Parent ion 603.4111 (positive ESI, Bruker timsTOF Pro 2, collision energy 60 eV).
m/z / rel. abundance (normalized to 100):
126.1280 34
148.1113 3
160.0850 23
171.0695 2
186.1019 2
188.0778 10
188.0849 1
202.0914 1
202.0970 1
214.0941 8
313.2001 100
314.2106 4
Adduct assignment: [2M+Na]+. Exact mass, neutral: 290.2107. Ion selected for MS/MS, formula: C32H52N8NaO2+. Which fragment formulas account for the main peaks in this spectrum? 313.2001 C16H26N4NaO+; 214.0941 C10H13N3NaO+; 188.0778 C8H11N3NaO+; 160.0850 C7H11N3Na+; 126.1280 C8H16N+. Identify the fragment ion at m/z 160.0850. C7H11N3Na+. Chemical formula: C16H26N4O. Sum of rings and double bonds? 6. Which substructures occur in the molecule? amide, tertiary amine, pyrazole. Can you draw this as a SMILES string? C1CCCCN(C(C)C(=O)Nc2[nH]nc(C3CC3)c2C)C1.
